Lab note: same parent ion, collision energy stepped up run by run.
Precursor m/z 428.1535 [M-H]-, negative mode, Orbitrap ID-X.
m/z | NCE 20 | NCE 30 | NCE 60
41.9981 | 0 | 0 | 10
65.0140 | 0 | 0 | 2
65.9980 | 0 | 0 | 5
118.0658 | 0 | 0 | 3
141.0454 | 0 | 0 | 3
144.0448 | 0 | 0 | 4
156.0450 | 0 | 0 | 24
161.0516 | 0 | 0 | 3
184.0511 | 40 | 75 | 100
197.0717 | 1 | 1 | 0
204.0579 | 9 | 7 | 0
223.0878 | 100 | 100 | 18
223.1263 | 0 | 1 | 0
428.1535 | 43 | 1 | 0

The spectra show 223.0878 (C14H11N2O-) as the strongest signal at low energy, with 184.0511 (C10H6N3O-) taking its place at high energy.
formula: C24H20FN5O2
smiles: CC(NC(=O)c1cn[nH]c1-c1ccccc1F)c1ccc(NC(=O)c2ccncc2)cc1
